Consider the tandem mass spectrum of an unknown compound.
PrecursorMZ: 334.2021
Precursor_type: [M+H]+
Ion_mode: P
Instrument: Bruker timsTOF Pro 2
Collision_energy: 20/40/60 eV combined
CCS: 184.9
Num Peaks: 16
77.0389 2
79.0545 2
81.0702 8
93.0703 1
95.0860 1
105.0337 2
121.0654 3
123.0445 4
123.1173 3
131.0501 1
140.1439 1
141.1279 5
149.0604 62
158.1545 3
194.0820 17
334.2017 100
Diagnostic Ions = 77.0389 = phenyl
Formula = C19H27NO4
Rdbe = 7
Groups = amide, benzene ring
Name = 2-(2,3-dihydro-1,4-benzodioxin-6-yl)-N-[2-(2-methylpropyl)oxan-3-yl]acetamide
Smiles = CC(C)CC1OCCCC1NC(=O)Cc1ccc2c(c1)OCCO2
